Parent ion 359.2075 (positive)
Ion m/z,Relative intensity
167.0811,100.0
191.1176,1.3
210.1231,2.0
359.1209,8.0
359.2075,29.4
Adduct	[M+H]+
Formula	C19H26N4O3
Fragments	167.0811 C8H11N2O2+
Smiles	CCOc1nn(CC)cc1C(=O)N1CCN(c2ccccc2OC)CC1
Instrument	Orbitrap ID-X
Collision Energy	NCE 20%
